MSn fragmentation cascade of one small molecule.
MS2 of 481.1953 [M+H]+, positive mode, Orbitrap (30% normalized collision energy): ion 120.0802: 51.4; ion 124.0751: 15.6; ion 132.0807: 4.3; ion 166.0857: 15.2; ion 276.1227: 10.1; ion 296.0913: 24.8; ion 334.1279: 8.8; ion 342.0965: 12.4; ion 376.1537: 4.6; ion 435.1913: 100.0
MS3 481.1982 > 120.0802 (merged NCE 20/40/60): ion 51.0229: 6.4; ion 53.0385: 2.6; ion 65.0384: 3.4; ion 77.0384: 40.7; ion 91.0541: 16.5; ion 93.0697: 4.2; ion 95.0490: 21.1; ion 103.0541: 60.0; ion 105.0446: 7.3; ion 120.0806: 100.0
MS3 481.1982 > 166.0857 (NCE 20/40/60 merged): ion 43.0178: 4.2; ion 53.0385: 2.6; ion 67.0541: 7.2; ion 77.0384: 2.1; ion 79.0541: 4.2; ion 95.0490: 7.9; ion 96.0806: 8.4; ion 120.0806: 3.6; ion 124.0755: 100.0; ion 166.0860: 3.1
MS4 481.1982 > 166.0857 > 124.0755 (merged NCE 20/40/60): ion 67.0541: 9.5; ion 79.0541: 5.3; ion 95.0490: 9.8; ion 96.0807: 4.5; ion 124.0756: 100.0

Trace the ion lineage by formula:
C26H29N2O7+ -(C18H19NO7)-> C8H10N+
C26H29N2O7+ -(C17H17NO5)-> C9H12NO2+ -(C2H2O)-> C7H10NO+
1. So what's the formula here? C26H28N2O7
2. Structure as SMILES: C1CN(C(C)=O)CCC12CC(=O)c1ccc(OCC(=O)NC(Cc3ccccc3)C(=O)O)cc1O2
